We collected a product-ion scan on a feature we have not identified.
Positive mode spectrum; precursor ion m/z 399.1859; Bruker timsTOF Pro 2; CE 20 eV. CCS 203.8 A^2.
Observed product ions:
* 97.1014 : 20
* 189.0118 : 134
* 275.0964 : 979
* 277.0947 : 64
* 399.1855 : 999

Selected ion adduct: [M+H]+. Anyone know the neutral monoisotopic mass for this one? 398.1776. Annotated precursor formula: C21H27N4O2S+. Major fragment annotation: 275.0964 C13H15N4OS+; 189.0118 C9H5N2OS+. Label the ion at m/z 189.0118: C9H5N2OS+. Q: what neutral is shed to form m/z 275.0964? C8H12O. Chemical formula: C21H26N4O2S. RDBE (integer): 11. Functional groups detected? amide; pyridine; piperazine; thiazole. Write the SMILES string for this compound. C(=O)(CC1CCCCC1)N1CCN(C(=O)c2cnc(-c3ccccn3)s2)CC1. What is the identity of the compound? 2-cyclohexyl-1-{4-[2-(pyridin-2-yl)-1,3-thiazole-5-carbonyl]piperazin-1-yl}ethan-1-one.
